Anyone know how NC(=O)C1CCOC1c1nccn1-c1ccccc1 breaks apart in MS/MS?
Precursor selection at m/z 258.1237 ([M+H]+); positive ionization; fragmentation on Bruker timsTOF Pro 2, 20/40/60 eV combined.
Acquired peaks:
S, > 30 % | 215.1184 241.0979 258.1246
M, 5–30 % | 145.0764 173.0711 183.0917 184.0992 197.1073
CCS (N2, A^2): 153.3
